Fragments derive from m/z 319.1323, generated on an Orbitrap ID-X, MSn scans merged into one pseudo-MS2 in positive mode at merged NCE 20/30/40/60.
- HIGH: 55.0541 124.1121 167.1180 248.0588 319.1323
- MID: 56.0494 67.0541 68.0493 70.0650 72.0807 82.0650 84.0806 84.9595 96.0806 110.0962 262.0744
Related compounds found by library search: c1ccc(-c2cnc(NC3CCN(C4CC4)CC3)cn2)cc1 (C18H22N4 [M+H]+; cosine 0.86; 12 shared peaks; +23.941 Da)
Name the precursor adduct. [M+H]+
Formula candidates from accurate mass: C16H19ClN4O (+0.9 ppm), C19H20F2S (-1.1 ppm), C10H20F2N2O7 (+3.7 ppm); 27 CHNOPSFCl formulas within 5 ppm
Chemical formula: C16H19ClN4O
Major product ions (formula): 248.0588 C12H11ClN3O+, 124.1121 C8H14N+, 72.0807 C4H10N+, 70.0650 C4H8N+, 55.0541 C4H7+
Connectivity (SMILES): Clc1cccc(-c2nnc(NC3CCN(C4CC4)CC3)o2)c1
